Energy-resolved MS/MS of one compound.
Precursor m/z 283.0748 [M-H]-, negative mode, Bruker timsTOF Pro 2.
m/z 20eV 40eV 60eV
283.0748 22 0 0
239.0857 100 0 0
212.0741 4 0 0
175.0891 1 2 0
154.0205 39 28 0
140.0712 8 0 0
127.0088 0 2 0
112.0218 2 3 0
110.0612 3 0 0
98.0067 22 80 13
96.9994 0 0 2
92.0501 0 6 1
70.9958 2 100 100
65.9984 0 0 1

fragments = 239.0857 C11H15N2O2S-, 154.0205 C6H6N2OS-, 98.0067 C4H4NS-
formula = C12H16N2O4S
smiles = Cc1ncsc1C(=O)N(CC(=O)O)C1CCOCC1
